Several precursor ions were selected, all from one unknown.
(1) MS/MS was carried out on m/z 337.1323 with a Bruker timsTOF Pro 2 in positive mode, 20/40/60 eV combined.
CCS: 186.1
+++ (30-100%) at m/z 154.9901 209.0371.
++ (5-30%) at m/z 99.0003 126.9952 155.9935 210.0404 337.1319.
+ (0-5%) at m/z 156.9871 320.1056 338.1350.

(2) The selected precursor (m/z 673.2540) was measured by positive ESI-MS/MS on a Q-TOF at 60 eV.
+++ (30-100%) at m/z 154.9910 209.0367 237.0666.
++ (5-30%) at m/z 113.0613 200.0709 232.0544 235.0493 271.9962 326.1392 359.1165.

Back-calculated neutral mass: 336.1250 from 337.1323 as [M+H]+; 336.1234 from 673.2540 as [2M+H]+.
{"formula": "C17H21ClN2O3", "fragments": "from the [M+H]+ precursor, 209.0371 C11H10ClO2+; 154.9901 C7H4ClO2+; 126.9952 C6H4ClO+; 99.0003 C5H4Cl+", "smiles": "CC1NC(=O)CCC1NC(=O)c1ccc(OC2CCC2)cc1Cl", "name": "2-chloro-4-cyclobutoxy-N-(2-methyl-6-oxopiperidin-3-yl)benzamide"}
